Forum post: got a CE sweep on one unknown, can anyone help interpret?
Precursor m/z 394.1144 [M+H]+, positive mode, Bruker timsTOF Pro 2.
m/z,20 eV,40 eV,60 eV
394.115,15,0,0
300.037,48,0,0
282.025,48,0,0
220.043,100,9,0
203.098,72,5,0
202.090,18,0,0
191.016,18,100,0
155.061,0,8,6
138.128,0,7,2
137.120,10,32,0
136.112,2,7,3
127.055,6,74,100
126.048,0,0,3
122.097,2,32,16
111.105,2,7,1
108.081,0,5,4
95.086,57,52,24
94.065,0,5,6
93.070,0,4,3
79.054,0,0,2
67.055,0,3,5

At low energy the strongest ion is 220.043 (C11H10NO2S+), but at high energy 127.055 (C10H7+) outgrows it.
1. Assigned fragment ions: 300.037 C12H14NO4S2+, 282.025 C12H12NO3S2+, 220.043 C11H10NO2S+, 203.098 C9H17NO2S+, 202.090 C9H16NO2S+, 191.016 C10H7O2S+, 137.120 C9H15N+, 127.055 C10H7+
2. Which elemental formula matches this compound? C19H23NO4S2
3. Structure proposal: O=S(=O)(c1ccc2ccccc2c1)N1CCS(=O)(=O)C2(CCCCC2)C1
4. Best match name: 4-(naphthalene-2-sulfonyl)-1lambda6-thia-4-azaspiro[5.5]undecane-1,1-dione
